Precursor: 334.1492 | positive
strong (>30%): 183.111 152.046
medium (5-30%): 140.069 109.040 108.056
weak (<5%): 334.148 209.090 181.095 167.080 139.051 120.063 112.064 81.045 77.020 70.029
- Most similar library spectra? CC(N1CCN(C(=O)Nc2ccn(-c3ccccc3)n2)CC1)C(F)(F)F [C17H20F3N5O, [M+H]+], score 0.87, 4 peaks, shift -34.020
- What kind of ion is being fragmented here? [M+H]+
- Monoisotopic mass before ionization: 333.1413
- Formula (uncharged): C13H18F3N5O2
- What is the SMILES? COc1nccc(NC(=O)N2CCN(C(C)C(F)(F)F)CC2)n1
- Which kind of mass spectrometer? Bruker timsTOF Pro 2
- Collision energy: stepped 20/40/60 eV
- Collision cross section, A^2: 179.0
